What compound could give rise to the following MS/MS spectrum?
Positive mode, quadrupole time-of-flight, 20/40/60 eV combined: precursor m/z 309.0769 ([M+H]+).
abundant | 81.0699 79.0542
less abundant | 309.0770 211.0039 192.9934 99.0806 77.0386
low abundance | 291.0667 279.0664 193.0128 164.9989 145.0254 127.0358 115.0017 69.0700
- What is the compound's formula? C13H15F3O3S
- Functional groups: sulfone, benzene ring, trifluoromethyl
- Structure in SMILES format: c1c(C(F)(F)F)cccc1S(=O)(=O)CC1CCCCO1
- Library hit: 2-{[3-(trifluoromethyl)benzenesulfonyl]methyl}oxane
